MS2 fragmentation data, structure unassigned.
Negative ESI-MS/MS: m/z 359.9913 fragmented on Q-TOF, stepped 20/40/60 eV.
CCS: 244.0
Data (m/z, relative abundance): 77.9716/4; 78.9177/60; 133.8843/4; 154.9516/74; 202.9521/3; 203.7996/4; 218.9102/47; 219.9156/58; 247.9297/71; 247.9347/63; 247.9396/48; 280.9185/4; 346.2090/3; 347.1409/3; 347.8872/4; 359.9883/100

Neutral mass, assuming [M-H]-: 359.9913 + 1.0073 = 360.9986 Da.
Allowing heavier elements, C13H16BrNO4S fits at +0.7 ppm (RDBE 6).
Going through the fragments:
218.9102 C6H4BrO2S-, loss of C7H11NO2
78.9177 Br-, loss of C13H15NO4S; bromide
Substructures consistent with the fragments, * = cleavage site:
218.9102 *c1ccc(S(*)(=O)=O)c(Br)c1
Annotation: CC(C1CC1)N(C)S(=O)(=O)c1ccc(C(=O)O)cc1Br, C13H16BrNO4S
